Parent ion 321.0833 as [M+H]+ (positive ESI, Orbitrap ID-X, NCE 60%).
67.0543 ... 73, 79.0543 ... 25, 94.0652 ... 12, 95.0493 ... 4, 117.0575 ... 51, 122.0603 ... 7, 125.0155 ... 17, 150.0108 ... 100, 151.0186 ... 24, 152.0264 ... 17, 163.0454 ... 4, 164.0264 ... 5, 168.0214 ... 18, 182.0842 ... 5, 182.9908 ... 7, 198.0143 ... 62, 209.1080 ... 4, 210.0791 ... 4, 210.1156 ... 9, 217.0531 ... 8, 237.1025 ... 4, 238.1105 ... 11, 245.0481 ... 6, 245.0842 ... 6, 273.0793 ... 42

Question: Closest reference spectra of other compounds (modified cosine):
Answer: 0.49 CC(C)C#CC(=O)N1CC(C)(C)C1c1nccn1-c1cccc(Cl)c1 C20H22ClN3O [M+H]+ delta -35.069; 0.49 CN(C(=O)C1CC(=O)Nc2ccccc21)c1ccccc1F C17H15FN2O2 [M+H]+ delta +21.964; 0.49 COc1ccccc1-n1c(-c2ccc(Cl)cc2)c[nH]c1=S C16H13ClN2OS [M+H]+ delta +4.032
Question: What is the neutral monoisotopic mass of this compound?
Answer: 320.0750
Question: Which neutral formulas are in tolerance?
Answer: C10H13FN4O7 (-2.5 ppm), C16H17ClN2OS (+3.2 ppm), C9H19F2N2O4PS (-3.4 ppm); 39 CHNOPSFCl formulas within 5 ppm
Question: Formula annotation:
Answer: C16H17ClN2OS
Question: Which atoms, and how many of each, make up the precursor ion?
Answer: C16H18ClN2OS+
Question: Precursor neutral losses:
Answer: CH4S (methanethiol) to 273.0793
Question: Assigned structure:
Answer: CSc1nc2c(c(=O)n1-c1cccc(Cl)c1C)CCCC2
